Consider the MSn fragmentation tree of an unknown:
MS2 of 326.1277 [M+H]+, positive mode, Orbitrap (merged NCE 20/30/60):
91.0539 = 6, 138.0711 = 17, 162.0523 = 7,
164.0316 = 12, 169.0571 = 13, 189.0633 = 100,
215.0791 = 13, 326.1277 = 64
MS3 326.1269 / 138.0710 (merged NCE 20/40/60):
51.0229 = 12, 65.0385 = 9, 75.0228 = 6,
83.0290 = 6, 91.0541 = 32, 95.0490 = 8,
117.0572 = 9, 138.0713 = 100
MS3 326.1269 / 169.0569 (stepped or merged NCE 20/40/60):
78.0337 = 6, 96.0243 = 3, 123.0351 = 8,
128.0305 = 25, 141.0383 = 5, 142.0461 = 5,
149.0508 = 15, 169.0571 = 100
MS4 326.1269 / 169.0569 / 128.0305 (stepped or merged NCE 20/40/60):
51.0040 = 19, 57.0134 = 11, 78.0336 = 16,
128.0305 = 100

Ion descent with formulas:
C16H16F4N3+, minus C8H7F3N2 gives C8H9FN+
C16H16F4N3+, minus C8H9F2N gives C8H7F2N2+, minus C2H3N gives C6H4F2N+
Suggest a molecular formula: C16H15F4N3. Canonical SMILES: Fc1ccccc1N1CCN(c2cc(C(F)(F)F)ccn2)CC1.
